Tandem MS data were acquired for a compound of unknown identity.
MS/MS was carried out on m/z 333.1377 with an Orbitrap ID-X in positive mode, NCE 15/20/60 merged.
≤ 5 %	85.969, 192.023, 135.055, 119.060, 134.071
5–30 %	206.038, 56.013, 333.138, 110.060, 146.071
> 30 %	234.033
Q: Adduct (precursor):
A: [M+H]+
Q: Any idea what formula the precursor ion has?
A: C16H21N4O2S+
Q: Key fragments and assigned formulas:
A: 234.033 C10H8N3O2S+, 206.038 C9H8N3OS+, 110.060 C6H8NO+, 85.969 C2NOS+, 56.013 C2H2NO+
Q: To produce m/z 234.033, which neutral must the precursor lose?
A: C6H13N
Q: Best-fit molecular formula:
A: C16H20N4O2S
Q: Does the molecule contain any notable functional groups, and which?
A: amide; thioether; pyridine
Q: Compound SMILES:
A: Cc1cccn2c(=O)nc(SCC(=O)NC3CCCCC3)nc12
